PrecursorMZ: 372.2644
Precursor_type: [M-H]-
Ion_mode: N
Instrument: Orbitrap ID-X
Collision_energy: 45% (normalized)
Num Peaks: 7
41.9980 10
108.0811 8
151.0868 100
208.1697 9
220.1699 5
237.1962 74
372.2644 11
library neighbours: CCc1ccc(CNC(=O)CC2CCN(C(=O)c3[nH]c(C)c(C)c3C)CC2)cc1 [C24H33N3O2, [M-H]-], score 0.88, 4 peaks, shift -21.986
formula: C22H35N3O2
precursor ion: C22H34N3O2-
diagnostic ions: 41.9980 = cyanate
groups: amide, piperidine
smiles: Cc1[nH]c(C(=O)N2CCC(CC(=O)NC3CCCCCC3)CC2)c(C)c1C
